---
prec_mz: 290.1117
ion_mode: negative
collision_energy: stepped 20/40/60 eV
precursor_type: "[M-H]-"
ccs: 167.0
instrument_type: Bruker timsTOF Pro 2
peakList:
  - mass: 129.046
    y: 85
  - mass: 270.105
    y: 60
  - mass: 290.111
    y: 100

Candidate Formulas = C7H17ClF3N7 (+1.3 ppm), C15H15F2N3O (+2.3 ppm), C9H17N5O6 (+3.8 ppm), C8H12F3N9 (+7.6 ppm), C10H18FN5O2S (+8.4 ppm); 24 CHNOPSFCl formulas within 10 ppm
Formula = C15H15F2N3O
Fragments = 270.105 C15H13FN3O-, 129.046 C8H5N2-
Neutral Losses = FH (hydrogen fluoride) to 270.105
Smiles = O=C(NC1CCC(F)(F)CC1)c1cnc2cnccc2c1
